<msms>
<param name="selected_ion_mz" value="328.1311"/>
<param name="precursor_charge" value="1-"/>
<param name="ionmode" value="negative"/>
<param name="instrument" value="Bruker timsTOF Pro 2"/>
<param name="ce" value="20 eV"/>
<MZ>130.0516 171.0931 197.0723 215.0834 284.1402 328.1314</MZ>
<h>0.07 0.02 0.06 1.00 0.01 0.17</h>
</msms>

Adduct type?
[M-H]-
Deduce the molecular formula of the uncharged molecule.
C17H19N3O4
Fragment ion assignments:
197.0723 C12H9N2O-; 130.0516 C5H8NO3-
Total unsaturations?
10
Library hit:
4-[3-(1-phenyl-1H-pyrazol-4-yl)propanoyl]morpholine-3-carboxylic acid
Elucidated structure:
O=C(CCc1cnn(-c2ccccc2)c1)N1CCOCC1C(=O)O
